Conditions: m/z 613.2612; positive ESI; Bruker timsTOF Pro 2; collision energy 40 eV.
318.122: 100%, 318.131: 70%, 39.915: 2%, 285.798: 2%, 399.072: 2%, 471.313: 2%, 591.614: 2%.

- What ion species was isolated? [2M+Na]+
- Mass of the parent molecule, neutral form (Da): 295.1354
- Molecular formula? C14H21N3O2S
